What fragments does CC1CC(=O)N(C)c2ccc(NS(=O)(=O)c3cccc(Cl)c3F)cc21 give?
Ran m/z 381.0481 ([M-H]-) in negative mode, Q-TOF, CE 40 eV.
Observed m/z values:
128.991, 32% = C6H3ClF- | 188.096, 48% = C11H12N2O- | 189.103, 46% = C11H13N2O- | 192.953, 39% = C6H3ClFO2S- | 239.039, 43% | 240.059, 42% | 281.049, 80% | 282.057, 60% |
297.081, 45% | 302.064, 90% = C16H13FNO2S- | 317.087, 46% | 381.050, 100% = C17H15ClFN2O3S-
CCS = 185.9
